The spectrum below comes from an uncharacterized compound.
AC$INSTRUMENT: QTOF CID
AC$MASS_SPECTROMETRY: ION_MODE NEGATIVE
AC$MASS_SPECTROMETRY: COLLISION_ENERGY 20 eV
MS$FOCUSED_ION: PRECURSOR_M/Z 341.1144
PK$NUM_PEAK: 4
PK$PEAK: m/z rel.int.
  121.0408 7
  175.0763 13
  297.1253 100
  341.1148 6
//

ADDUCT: [M-H]-
NEUTRAL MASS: 342.1216
PRECURSOR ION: C18H17N2O5-
FORMULA: C18H18N2O5
GROUPS: carboxylic acid; amide; benzene ring; pyridine
SMILES: CCC(NC(=O)c1cccc(C(=O)O)n1)c1ccc2c(c1)OCCO2
